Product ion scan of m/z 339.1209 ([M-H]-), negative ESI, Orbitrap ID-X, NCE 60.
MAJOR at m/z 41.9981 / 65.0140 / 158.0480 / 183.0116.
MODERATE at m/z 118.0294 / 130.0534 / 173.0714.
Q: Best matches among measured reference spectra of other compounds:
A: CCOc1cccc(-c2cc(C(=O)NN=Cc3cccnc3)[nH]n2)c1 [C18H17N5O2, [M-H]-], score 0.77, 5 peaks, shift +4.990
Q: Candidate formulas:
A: C16H16N6O3 (-0.6 ppm), C18H19F3O3 (-1.3 ppm), C12H20F3N4O2P (+1.7 ppm), C13H22F2N2O4S (+3.9 ppm); 35 CHNOPSFCl formulas within 5 ppm
Q: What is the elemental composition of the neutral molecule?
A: C16H16N6O3
Q: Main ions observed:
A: 173.0714 C10H9N2O-; 130.0534 C8H6N2-; 65.0140 C3HN2-; 41.9981 CNO-
Q: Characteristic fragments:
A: 41.9981 = cyanate
Q: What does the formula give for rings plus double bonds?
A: 12
Q: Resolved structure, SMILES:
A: O=C(N)Cn1cc(NC(=O)c2cc(-c3cccc(OC)c3)n[nH]2)cn1
